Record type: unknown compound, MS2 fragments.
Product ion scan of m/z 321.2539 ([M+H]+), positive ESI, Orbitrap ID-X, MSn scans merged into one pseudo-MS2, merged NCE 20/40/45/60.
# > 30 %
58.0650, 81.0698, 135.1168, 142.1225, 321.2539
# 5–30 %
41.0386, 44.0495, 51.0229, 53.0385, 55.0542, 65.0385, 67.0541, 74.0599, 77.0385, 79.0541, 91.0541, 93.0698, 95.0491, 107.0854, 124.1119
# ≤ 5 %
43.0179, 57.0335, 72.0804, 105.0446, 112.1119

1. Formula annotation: C19H32N2O2
2. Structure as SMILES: C(C1CCCC1O)N(C)CC(=O)NC12CC3CC(CC(C3)C1)C2
